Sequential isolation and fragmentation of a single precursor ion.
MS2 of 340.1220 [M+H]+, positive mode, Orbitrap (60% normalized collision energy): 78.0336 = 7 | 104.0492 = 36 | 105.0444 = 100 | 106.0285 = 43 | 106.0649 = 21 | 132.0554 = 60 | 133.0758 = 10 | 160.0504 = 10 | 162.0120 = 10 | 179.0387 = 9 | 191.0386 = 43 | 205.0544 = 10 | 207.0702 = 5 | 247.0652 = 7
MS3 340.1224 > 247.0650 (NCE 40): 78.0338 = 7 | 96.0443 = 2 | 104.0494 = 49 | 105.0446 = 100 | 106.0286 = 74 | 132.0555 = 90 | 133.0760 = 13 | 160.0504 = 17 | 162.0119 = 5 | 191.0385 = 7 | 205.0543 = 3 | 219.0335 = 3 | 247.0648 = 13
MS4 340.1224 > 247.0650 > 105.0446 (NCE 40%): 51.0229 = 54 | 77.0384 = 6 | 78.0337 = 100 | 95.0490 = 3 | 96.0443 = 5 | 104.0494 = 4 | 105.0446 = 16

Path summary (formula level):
C17H18N5OS+ -(C6H7N)-> C11H11N4OS+
Question: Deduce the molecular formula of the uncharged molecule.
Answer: C17H17N5OS
Question: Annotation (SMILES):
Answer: CCn1c(SCC(=O)Nc2ccccc2)nnc1-c1cccnc1
